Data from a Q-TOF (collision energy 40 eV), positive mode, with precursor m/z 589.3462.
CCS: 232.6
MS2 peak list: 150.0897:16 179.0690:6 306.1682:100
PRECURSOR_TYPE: [2M+Na]+. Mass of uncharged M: 283.1784. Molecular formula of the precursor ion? C30H50N2NaO8+. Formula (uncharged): C15H25NO4. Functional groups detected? carboxylic acid, amide. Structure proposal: CC(C)CC(CC(=O)O)C(=O)N1CCOCC2(CC2)C1.
